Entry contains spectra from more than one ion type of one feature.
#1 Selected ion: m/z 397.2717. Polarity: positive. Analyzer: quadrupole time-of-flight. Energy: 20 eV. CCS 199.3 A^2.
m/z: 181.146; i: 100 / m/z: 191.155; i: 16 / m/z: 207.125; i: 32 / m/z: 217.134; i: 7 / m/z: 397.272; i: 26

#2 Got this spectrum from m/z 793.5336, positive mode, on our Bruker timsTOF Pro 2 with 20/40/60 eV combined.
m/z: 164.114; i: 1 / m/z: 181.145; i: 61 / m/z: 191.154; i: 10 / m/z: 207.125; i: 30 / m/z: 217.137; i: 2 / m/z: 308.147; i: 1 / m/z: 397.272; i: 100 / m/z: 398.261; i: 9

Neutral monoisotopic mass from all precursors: 396.2644 from 397.2717 as [M+H]+; 396.2632 from 793.5336 as [2M+H]+.
Give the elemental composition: C22H32N6O. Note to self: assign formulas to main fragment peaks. from the [M+H]+ precursor, 217.134 C13H17N2O+, 207.125 C10H15N4O+, 191.155 C12H19N2+, 181.146 C9H17N4+. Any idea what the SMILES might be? O=C(NCCc1nnc2n1CCCCC2)NC1CCN(Cc2ccccc2)CC1.
